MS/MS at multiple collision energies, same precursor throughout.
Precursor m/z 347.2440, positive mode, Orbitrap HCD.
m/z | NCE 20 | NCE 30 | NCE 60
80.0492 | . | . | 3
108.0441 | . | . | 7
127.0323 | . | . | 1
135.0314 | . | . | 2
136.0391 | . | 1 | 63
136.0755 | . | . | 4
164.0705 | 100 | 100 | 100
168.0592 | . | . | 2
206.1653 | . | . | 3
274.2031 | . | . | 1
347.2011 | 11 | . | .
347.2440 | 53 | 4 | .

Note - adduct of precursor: [M+H]+. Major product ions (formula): 164.0705 C9H10NO2+, 136.0391 C7H6NO2+. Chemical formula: C19H30N4O2. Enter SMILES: CCOc1cc(C(=O)N2CCC(N3CCN(C)CC3)CC2)ccc1N.
